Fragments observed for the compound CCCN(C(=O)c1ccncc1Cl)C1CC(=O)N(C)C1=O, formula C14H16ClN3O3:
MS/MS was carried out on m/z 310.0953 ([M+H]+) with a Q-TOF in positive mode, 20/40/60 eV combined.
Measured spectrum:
310.096 100 C14H17ClN3O3+
209.012 3 C9H6ClN2O2+
199.064 6 C9H12ClN2O+
169.098 4 C8H13N2O2+
139.991 14 C6H3ClNO+
125.108 2 C7H13N2+
114.011 40 C5H5ClN+
113.004 9
112.040 5 C5H6NO2+
111.996 3 C5H3ClN+
78.035 5 C5H4N+
Ion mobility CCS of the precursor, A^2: 174.5
